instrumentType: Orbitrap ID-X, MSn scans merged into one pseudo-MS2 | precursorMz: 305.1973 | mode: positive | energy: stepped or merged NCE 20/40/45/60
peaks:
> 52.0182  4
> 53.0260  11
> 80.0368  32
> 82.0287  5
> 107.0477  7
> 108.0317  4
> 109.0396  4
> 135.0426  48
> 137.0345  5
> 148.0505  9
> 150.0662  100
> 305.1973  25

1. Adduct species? [M+H]+
2. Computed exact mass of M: 304.1899
3. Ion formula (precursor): C16H25N4O2+
4. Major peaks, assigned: 150.0662 C7H8N3O+; 135.0426 C6H5N3O+; 80.0368 C4H4N2+
5. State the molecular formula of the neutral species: C16H24N4O2
6. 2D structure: CNc1ccc(NC(=O)C(=O)NC2CCCC(C)C2C)cn1
